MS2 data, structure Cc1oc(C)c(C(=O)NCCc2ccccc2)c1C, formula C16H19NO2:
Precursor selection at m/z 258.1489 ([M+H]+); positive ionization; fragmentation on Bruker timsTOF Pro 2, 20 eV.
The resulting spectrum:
105.070:257[C8H9+] 111.081:391[C7H11O+] 137.060:999[C8H9O2+] 148.076:39[C9H10NO+] 258.150:455[C16H20NO2+]
Ion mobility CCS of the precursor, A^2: 159.0
